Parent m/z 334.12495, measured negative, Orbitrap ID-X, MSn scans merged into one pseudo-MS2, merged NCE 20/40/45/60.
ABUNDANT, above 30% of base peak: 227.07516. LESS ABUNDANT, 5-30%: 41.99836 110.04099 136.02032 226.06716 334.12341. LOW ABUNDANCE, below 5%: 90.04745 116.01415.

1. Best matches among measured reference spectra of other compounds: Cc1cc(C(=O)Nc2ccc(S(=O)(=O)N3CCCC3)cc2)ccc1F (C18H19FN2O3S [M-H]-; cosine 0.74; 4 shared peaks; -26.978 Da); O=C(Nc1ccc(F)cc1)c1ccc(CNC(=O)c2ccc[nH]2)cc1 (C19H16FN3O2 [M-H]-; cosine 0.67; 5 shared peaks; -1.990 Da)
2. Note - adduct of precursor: [M-H]-
3. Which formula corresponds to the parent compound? C21H18FNO2
4. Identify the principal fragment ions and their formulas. 227.07516 C14H10FNO-, 226.06716 C14H9FNO-, 136.02032 C7H3FNO-
5. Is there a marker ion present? 41.99836 = cyanate
6. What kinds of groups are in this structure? amide; benzene ring; aryl fluoride
7. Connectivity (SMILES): Cc1cccc(OCc2ccc(C(=O)Nc3ccc(F)cc3)cc2)c1
8. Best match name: N-(4-fluorophenyl)-4-[(3-methylphenoxy)methyl]benzamide
